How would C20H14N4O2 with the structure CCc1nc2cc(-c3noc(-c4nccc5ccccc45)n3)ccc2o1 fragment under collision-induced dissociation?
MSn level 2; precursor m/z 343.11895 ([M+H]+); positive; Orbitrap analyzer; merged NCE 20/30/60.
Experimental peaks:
128.04907 36 C9H6N+
146.05956 100 C9H8NO+
174.05464 41
343.11820 19 C20H15N4O2+
